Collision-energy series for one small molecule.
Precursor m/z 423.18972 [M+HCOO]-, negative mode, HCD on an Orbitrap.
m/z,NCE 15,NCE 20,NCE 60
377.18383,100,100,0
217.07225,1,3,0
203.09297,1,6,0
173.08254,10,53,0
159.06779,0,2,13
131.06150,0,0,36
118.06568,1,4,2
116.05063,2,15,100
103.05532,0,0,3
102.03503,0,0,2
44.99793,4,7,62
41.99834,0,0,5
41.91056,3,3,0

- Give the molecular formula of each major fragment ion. 377.18383 C19H21N8O-, 173.08254 C9H9N4-, 159.06779 C8H7N4-, 131.06150 C8H7N2-
- Formula: C19H22N8O
- Please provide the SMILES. Cc1ccc(-c2nnn(CC(=O)NC3CCCN(c4cccnn4)C3)n2)cc1
